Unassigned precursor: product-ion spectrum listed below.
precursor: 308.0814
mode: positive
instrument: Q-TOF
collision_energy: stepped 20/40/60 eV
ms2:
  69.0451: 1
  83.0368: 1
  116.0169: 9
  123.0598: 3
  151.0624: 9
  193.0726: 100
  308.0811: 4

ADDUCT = [M+H]+
FORMULA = C12H13N5O3S
SMILES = Cc1nc(Cc2noc(CCn3c(C)csc3=O)n2)no1
